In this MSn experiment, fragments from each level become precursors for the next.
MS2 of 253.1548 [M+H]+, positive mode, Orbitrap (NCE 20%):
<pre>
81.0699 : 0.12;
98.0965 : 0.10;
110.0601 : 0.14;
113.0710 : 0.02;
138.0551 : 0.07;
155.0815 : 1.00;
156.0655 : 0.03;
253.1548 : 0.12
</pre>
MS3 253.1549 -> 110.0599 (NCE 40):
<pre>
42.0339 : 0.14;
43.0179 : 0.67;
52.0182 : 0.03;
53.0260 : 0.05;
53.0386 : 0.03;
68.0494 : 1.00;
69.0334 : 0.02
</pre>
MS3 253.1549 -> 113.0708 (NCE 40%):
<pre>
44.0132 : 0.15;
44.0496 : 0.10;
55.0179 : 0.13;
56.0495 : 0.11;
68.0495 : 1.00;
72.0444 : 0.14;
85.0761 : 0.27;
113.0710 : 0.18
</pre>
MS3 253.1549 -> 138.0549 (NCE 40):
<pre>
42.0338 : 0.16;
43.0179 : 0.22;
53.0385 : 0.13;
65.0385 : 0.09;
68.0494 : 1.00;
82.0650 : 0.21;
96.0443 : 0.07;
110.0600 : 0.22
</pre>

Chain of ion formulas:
C13H21N2O3+ -(C7H13NO2)-> C6H8NO+
C13H21N2O3+ -(C8H12O2)-> C5H9N2O+
C13H21N2O3+ -(C6H13NO)-> C7H8NO2+
Formula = C13H20N2O3
Smiles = Cc1noc(C)c1CC(=O)NC1(CO)CCCC1
